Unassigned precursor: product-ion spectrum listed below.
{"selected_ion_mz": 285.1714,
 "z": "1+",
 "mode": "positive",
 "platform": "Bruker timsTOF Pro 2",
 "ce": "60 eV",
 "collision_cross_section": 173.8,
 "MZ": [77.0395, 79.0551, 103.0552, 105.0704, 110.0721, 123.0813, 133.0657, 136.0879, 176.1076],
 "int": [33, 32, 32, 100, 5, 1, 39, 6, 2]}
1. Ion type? [M+H]+
2. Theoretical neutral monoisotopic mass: 284.1637
3. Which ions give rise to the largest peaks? 136.0879 C7H10N3+, 133.0657 C9H9O+, 110.0721 C5H8N3+, 105.0704 C8H9+, 103.0552 C8H7+, 77.0395 C6H5+
4. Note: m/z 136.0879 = C7H10N3+
5. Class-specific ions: 77.0395 = phenyl
6. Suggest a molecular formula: C16H20N4O
7. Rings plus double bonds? 9
8. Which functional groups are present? amide, aniline nitrogen, benzene ring
9. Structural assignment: c1cc(C(=O)NCCNc2ccc(C)nn2)cc(C)c1C
10. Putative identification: 3,4-dimethyl-N-{2-[(6-methylpyridazin-3-yl)amino]ethyl}benzamide
